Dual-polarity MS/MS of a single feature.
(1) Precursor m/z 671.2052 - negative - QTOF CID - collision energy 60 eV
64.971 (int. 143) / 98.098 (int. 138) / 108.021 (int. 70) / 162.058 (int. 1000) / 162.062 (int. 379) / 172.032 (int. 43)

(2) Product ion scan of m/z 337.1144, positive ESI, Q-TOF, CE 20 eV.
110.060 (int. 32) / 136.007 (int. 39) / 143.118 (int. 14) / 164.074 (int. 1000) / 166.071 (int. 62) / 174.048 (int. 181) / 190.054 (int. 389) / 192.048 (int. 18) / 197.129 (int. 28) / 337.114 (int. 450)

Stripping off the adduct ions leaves 336.1062 from 671.2052 as [2M-H]-, 336.1071 from 337.1144 as [M+H]+.
{"formula": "C12H18F2N4O3S", "fragments": "from the [2M-H]- precursor, 98.098 C6H12N-; 64.971 HO2S-", "smiles": "CC1CN(C(=O)Nc2cnn(CC(F)F)c2)CCS(=O)(=O)C1"}
